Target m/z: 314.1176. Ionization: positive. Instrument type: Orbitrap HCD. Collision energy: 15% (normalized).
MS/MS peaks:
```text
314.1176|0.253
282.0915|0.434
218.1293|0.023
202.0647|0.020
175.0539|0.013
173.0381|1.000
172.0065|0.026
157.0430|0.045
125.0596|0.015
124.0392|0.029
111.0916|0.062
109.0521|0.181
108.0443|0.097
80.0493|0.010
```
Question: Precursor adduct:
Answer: [M+H]+
Question: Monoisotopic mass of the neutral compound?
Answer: 313.1096
Question: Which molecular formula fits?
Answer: C13H19N3O4S
Question: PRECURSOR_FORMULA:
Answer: C13H20N3O4S+
Question: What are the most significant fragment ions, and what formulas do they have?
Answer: 282.0915 C12H16N3O3S+; 173.0381 C6H9N2O2S+; 109.0521 C6H7NO+
Question: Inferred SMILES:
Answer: COC(CNS(=O)(=O)c1c(C)nn(C)c1C)c1ccco1
